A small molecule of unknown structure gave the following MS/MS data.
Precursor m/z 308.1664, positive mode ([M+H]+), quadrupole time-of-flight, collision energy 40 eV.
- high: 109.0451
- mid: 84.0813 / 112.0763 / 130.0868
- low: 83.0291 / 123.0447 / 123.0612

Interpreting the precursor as [M+H]+ gives M = 308.1664 - 1.0073, i.e. 307.1591 Da.
Accurate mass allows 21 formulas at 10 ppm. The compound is C17H22FNO3 (+2.4 ppm, 7 rings plus double bonds).
Fragment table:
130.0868 C6H12NO2+, loss of C11H11FO
112.0763 C6H10NO+, loss of C11H13FO2
109.0451 C7H6F+, loss of C10H17NO3; fluorobenzyl
84.0813 C5H10N+, loss of C12H13FO3; tetrahydropyridinium (piperidine type)
Cleavage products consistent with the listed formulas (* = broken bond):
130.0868 *N1CCCC(C(=O)O)C1
109.0451 *Cc1ccccc1F
84.0813 *C1CCCN(*)C1
Note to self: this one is CC(CCc1ccccc1F)C(=O)N1CCCC(C(=O)O)C1, C17H22FNO3.
Some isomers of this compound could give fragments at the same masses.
